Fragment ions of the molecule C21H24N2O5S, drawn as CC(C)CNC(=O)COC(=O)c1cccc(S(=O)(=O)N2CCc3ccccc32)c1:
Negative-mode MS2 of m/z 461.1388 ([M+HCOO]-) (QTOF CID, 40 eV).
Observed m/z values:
182.0280:100 302.0508:93 258.0596:49 139.9937:16 415.1319:11 298.0744:11 118.0659:8 156.0665:4 121.0295:3 118.0697:3
Ion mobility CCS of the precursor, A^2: 200.2
